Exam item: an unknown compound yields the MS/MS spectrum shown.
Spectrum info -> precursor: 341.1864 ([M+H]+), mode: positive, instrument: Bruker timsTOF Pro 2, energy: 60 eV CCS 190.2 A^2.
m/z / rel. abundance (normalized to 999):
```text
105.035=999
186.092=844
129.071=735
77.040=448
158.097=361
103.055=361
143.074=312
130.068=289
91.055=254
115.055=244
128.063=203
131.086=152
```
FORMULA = C20H24N2O3
RDBE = 10
GROUPS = amide, benzene ring, pyrrolidine
SMILES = O=C(CCCc1ncc(-c2ccccc2)o1)N1CCC2(CCOC2)C1
